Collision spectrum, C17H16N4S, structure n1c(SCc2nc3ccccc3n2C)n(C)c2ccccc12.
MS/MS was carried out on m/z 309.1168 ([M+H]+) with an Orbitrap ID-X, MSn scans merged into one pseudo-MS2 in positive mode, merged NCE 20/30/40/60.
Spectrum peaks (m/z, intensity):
51.0229(9)
65.0385(13)
77.0385(14)
91.0541(4)
92.0494(8)
95.0490(14)
103.0415(10)
104.0494(4)
105.0446(3)
117.0572(3)
118.0650(5)
128.0493(6)
129.0446(3)
145.0758(100)
276.1370(3)
309.1170(10)
